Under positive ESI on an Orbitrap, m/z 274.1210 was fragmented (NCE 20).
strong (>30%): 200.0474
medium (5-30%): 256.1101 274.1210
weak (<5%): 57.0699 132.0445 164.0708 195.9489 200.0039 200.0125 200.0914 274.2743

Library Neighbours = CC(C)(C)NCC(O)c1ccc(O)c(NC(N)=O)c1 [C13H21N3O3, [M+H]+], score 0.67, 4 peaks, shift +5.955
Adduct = [M+H]+
Neutral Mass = 273.1132
Formula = C13H20ClNO3
Fragments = 256.1101 C13H19ClNO2+, 200.0474 C9H11ClNO2+
Smiles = COc1c(O)ccc(C(O)CNC(C)(C)C)c1Cl
